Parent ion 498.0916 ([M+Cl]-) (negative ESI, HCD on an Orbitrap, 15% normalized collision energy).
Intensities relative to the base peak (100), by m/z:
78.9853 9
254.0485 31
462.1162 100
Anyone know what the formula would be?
C21H25N3O5S2
Parent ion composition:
C21H25ClN3O5S2-
Which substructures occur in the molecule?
amide; methoxy; aniline nitrogen; sulfonamide; thioether; benzene ring
Structure, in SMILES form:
COc1ccc(N(C(C)C(=O)NN=Cc2ccc(OC3CSC3)cc2)S(C)(=O)=O)cc1
